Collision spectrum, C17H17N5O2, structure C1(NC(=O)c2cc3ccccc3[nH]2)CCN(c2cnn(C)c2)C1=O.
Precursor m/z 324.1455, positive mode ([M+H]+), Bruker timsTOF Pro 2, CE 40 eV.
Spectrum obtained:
[89.0393,0.05], [108.0566,0.02] C5H6N3+, [110.0716,0.05] C5H8N3+, [116.0499,0.16] C8H6N+, [144.0453,1.00] C9H6NO+, [164.0822,0.08] C8H10N3O+, [181.1087,0.04] C8H13N4O+
